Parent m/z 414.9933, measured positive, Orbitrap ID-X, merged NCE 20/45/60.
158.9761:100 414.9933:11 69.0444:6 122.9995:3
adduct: [M+H]+
neutral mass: 413.9860
formula: C18H14Cl4N2O
precursor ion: C18H15Cl4N2O+
smiles: Clc1ccc(COC(Cn2ccnc2)c2ccc(Cl)cc2Cl)c(Cl)c1
name: Miconazole
